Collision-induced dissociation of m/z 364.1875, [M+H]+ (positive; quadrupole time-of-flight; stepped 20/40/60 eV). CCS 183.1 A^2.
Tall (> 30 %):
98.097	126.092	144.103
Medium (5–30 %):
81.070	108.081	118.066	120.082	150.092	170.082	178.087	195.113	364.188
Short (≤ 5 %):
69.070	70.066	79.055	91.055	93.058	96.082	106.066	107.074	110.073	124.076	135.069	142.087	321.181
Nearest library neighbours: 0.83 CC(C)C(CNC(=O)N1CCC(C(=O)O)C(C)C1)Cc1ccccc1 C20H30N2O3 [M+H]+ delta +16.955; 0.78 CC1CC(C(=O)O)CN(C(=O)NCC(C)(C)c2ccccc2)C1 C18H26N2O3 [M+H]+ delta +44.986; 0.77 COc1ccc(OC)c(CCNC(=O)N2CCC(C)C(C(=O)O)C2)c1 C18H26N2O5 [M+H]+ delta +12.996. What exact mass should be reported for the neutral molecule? 363.1794. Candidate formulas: C18H25N3O5 (+2.2 ppm), C18H26ClN5O (-6.5 ppm), C15H26F5NO3 (-8.4 ppm), C22H25N3S (+9.1 ppm); 51 CHNOPSFCl formulas within 10 ppm. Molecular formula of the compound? C18H25N3O5. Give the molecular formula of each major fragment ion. 144.103 C7H14NO2+, 126.092 C7H12NO+, 98.097 C6H12N+. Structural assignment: COCC(=O)Nc1cccc(CNC(=O)N2CCC(C(=O)O)C(C)C2)c1.
